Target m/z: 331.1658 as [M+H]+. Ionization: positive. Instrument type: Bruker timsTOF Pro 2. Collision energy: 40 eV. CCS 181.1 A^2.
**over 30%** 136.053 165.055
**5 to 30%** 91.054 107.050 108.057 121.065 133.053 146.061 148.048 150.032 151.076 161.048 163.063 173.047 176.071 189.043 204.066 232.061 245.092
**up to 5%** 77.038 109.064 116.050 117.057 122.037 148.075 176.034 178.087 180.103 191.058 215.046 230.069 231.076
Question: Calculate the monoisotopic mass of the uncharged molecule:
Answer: 330.1580
Question: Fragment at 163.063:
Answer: C9H9NO2+
Question: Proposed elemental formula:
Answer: C18H22N2O4
Question: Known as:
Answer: N-cyclopentyl-5-(2,5-dimethoxyphenyl)-N-methyl-1,2-oxazole-3-carboxamide
Question: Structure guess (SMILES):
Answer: COc1ccc(OC)c(-c2cc(C(=O)N(C)C3CCCC3)no2)c1
